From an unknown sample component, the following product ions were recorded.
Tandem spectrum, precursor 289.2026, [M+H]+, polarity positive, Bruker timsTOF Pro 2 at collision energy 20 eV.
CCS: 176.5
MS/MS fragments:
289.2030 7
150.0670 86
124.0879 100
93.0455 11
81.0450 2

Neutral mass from [M+H]+: 289.2026 - 1.0073 = 288.1953 Da.
8 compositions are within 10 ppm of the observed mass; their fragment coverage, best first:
C16H24N4O +1.1 ppm, 100%
C13H25FN4O2 -2.9 ppm, 100%
C14H29N2O2P -4.7 ppm, 95%
C15H29ClN2O -5.3 ppm, 94%
C9H21FN10 +6.4 ppm, 57%
Tied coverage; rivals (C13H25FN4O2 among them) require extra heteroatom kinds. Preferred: C16H24N4O, +1.1 ppm, RDBE 7.
Product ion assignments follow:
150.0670 C7H8N3O+, loss of C9H17N
124.0879 C6H10N3+, loss of C10H15NO
93.0455 C5H5N2+, loss of C11H20N2O
ID: C1CCCCC1C1CC1NC(=O)N(C)Cc1cnccn1  FORMULA: C16H24N4O
